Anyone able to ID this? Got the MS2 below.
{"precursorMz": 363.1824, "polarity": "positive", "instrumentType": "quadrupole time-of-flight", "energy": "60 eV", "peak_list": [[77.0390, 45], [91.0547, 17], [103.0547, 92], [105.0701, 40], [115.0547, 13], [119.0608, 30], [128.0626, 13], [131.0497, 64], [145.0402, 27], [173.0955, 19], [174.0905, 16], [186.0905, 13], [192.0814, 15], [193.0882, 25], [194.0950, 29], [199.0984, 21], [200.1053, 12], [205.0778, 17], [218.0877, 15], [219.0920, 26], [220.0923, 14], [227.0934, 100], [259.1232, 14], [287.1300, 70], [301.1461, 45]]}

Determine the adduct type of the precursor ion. [M+H]+. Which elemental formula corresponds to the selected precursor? C21H23N4O2+. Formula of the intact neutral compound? C21H22N4O2. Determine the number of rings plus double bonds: 13. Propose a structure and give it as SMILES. n1[nH]c(-c2cccc(NC(=O)Cc3cccc(COC)c3)c2)nc1C1CC1.
